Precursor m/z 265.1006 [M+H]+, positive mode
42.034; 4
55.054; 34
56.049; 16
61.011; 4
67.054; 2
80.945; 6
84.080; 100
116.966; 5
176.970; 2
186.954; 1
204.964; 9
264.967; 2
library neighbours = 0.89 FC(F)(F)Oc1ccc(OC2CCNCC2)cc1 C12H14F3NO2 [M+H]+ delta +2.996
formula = C13H16N2O2S
fragments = 84.080 C5H10N+, 56.049 C3H6N+, 55.054 C4H7+, 42.034 C2H4N+
smiles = COc1ccc2nc(OC3CCNCC3)sc2c1
instrument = Orbitrap ID-X, MSn scans merged into one pseudo-MS2
collision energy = NCE 15/20/40/60 merged
